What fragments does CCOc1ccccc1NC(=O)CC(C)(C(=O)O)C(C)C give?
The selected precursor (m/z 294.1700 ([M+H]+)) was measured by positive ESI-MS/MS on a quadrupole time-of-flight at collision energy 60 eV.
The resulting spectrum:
80.050 50 "C5H6N+"
83.086 7 "C6H11+"
87.081 4 "C5H11O+"
90.034 4 "C6H4N+"
91.055 4 "C7H7+"
92.050 25 "C6H6N+"
93.034 20 "C6H5O+"
103.054 2 "C8H7+"
108.045 29 "C6H6NO+"
109.053 100 "C6H7NO+"
136.040 80 "C7H6NO2+"
138.092 3 "C8H12NO+"
